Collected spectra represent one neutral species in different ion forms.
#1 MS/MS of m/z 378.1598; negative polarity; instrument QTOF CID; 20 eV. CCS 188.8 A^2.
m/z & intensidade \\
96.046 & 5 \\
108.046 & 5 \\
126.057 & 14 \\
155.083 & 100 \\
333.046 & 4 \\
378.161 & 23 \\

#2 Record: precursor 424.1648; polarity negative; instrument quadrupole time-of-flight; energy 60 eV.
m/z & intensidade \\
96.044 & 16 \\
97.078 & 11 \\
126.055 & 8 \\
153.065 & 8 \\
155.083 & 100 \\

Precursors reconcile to 379.1671 from 378.1598 as [M-H]-; 379.1666 from 424.1648 as [M+HCOO]-.
formula	C19H26ClN3O3
fragments	from the [M+HCOO]- precursor, 155.083 C7H11N2O2-; 126.055 C6H8NO2-; 97.078 C5H9N2-; 96.044 C5H6NO-
smiles	CC(C)C(CNC(=O)N1CCC2(CC1)NC(=O)CO2)c1ccc(Cl)cc1
